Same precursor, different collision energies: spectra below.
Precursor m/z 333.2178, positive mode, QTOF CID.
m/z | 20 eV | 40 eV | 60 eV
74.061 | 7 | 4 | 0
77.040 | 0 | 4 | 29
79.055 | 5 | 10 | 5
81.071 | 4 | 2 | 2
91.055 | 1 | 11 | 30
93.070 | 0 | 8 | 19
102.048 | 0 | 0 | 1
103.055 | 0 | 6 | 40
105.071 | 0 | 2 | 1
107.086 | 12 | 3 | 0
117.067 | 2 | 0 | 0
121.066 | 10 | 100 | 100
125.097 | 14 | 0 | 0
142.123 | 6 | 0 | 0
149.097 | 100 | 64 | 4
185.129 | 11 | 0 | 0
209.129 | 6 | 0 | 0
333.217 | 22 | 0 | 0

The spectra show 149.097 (C10H13O+) as the strongest signal at low energy, with 121.066 (C8H9O+) taking its place at high energy.
{"adduct": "[M+H]+", "fragments": "185.129 C9H17N2O2+, 149.097 C10H13O+, 125.097 C8H13O+, 121.066 C8H9O+, 107.086 C8H11+, 103.055 C8H7+, 93.070 C7H9+, 91.055 C7H7+", "formula": "C19H28N2O3", "name": "1-(2-cyclopropyloxan-4-yl)-3-[1-(4-ethoxyphenyl)ethyl]urea", "smiles": "N(C(=O)NC(C)c1ccc(OCC)cc1)C1CCOC(C2CC2)C1"}
